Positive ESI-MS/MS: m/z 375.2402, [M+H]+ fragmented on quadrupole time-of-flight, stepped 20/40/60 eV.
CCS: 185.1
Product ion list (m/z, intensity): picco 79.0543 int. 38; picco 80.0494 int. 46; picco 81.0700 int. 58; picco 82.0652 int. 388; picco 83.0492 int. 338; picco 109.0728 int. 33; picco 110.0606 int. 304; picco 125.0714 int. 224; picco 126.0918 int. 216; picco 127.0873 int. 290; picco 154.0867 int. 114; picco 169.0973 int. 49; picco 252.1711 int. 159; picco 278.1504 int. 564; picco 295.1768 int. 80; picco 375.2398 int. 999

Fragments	278.1504 C14H20N3O3+, 127.0873 C6H11N2O+, 110.0606 C6H8NO+, 83.0492 C5H7O+, 82.0652 C5H8N+
Formula	C20H30N4O3
Groups	urea, piperidine
Smiles	O=C(NC1C2CCCC21)N1CCC(Cc2nc(C3CCOCC3)no2)CC1
